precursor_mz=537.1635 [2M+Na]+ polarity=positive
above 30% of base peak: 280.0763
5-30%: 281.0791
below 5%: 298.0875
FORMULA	C12H13F2NO3
RDBE	6
INSTRUMENT	Bruker timsTOF Pro 2
COLLISION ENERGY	20 eV
CCS	232.8
